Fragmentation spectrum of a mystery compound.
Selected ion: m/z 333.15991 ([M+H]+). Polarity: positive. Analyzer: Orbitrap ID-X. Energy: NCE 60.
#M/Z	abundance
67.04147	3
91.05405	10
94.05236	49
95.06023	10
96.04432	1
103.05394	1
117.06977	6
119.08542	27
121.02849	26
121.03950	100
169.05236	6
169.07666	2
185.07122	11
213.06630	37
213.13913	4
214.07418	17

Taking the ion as [M+H]+, the neutral mass is 333.15991 - 1.0073 = 332.1526 Da.
How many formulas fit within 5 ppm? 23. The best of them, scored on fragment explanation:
C12H22FN6O2P +0.1 ppm, 100%
C21H20N2O2 +0.5 ppm, 100%
C18H21FN2O3 -3.0 ppm, 100%
Parsimony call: C21H20N2O2 (+0.5 ppm, RDBE 13) beats C18H21FN2O3, which covers the fragments equally but needs more heteroatom kinds.
Here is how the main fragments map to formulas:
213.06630 C12H9N2O2+, loss of C9H12
121.03950 C6H5N2O+, loss of C15H16O
121.02849 C7H5O2+, loss of C14H16N2
119.08542 C9H11+, loss of C12H10N2O2
94.05236 C5H6N2+, loss of C16H15O2
Q: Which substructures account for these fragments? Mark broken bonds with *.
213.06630 *Oc1ccccc1C(=O)Nc1cccnc1
121.03950 *C(=O)Nc1cccnc1
121.02849 *Oc1ccccc1C(*)=O
119.08542 *Cc1ccccc1CC
The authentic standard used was Ly93, C21H20N2O2, SMILES CCc1ccccc1COc1ccccc1C(=O)Nc1cccnc1.
